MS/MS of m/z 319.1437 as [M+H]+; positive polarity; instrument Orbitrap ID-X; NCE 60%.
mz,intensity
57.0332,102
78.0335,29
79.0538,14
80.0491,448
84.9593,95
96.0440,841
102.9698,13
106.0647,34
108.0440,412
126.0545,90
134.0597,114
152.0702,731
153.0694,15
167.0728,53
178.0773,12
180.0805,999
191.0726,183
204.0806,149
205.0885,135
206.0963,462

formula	C20H18N2O2
smiles	OC(COc1ccccn1)Cn1c2ccccc2c2ccccc21
